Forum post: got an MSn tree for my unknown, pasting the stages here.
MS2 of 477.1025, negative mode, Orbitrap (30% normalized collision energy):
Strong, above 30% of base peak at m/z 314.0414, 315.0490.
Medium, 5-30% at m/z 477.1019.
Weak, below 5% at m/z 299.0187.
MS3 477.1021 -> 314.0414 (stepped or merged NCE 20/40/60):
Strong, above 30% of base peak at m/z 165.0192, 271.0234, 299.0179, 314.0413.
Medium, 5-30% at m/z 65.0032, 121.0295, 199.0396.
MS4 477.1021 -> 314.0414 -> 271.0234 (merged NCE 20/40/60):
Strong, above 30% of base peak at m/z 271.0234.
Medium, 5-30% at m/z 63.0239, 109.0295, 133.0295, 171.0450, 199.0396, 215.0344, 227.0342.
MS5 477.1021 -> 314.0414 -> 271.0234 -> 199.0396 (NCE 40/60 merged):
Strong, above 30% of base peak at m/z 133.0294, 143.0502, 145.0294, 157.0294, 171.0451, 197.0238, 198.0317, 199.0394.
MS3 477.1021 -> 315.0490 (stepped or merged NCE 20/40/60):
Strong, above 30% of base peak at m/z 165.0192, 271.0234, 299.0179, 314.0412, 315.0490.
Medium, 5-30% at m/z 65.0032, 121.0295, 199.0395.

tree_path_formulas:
C22H21O12- -(C6H11O5)-> C16H10O7- -(C2H3O)-> C14H7O6-
C22H21O12- -(C6H10O5)-> C16H11O7-
1. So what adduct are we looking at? [M-H]-
2. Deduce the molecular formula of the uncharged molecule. C22H22O12
3. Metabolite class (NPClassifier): Shikimates and Phenylpropanoids > Flavonoids > Flavonols
4. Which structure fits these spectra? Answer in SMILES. COc1cc(O)c2c(=O)c(OC3OC(CO)C(O)C(O)C3O)c(-c3ccc(O)c(O)c3)oc2c1
5. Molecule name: Rhamnetin 3-O-
6. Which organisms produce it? Oxytropis strobilacea, Oxytropis racemosa
